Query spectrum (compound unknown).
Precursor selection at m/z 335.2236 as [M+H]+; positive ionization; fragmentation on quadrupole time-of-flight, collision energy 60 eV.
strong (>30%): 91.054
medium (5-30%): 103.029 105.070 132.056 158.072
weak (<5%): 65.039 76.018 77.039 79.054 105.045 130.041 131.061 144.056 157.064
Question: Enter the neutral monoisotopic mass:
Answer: 334.2157
Question: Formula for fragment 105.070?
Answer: C8H9+
Question: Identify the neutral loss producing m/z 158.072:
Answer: C12H19N
Question: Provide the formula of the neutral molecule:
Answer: C21H26N4
Question: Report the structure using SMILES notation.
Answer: CC(NC1CCN(c2ccc(C#N)cn2)CC1)C(C)c1ccccc1
